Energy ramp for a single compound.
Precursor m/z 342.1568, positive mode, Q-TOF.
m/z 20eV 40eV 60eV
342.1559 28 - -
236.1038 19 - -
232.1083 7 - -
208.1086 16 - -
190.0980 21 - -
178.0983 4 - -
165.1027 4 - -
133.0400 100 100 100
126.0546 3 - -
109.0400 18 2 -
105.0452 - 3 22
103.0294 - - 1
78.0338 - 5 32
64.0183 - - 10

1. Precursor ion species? [M+H]+
2. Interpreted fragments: 236.1038 C11H14N3O3+, 208.1086 C10H14N3O2+, 190.0980 C10H12N3O+, 133.0400 C7H5N2O+, 109.0400 C5H5N2O+, 105.0452 C6H5N2+, 78.0338 C5H4N+
3. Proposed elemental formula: C17H19N5O3
4. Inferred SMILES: CC1CN(C(=O)c2ccc(C#N)n2C)CC(c2nc(C3CC3)no2)O1
